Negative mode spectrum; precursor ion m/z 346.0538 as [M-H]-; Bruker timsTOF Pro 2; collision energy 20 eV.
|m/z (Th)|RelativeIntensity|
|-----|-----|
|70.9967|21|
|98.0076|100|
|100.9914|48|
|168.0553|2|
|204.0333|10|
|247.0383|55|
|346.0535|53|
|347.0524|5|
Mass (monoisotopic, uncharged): 347.0608. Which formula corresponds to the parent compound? C15H14ClN5OS. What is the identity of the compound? N-{[2-(4-chloro-1H-pyrazol-1-yl)-6-methylpyridin-3-yl]methyl}-4-methyl-1,3-thiazole-5-carboxamide. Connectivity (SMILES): Cc1ccc(CNC(=O)c2scnc2C)c(-n2cc(Cl)cn2)n1.
